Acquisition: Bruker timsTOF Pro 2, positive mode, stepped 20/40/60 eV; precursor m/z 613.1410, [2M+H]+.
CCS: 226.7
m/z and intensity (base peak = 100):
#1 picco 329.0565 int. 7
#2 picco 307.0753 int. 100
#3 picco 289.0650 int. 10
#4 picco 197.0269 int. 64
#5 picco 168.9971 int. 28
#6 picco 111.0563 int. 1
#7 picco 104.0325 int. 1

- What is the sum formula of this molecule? C14H14N2O4S
- Identify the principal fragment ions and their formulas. 197.0269 C9H9O3S+
- Annotated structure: CCS(=O)(=O)c1ccccc1C(=O)Nc1cnccc1O
- Proper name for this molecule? 2-(ethanesulfonyl)-N-(4-hydroxypyridin-3-yl)benzamide
